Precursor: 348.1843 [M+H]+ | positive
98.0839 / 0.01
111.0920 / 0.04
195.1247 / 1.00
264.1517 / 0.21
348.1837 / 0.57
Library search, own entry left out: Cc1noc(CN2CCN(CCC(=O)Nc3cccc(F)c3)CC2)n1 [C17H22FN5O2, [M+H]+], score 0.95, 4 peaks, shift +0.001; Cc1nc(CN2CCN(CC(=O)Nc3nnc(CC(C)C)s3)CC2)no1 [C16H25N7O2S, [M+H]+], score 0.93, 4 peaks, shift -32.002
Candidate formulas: C11H28Cl2FN7 (+0.9 ppm), C17H22FN5O2 (+3.7 ppm), C12H22F5N5O (+7.4 ppm), C10H27F2N7S2 (+9.5 ppm); 38 CHNOPSFCl formulas within 10 ppm
Q: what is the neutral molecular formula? C17H22FN5O2
Formula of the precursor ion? C17H23FN5O2+
Fragment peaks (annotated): 264.1517 C14H19FN3O+, 111.0920 C6H11N2+
Structure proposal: n1c(C)noc1CN1CCN(CCC(=O)Nc2ccccc2F)CC1
Name: N-(2-fluorophenyl)-3-{4-[(3-methyl-1,2,4-oxadiazol-5-yl)methyl]piperazin-1-yl}propanamide
Instrument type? Bruker timsTOF Pro 2
Collision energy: 20 eV
CCS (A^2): 188.5
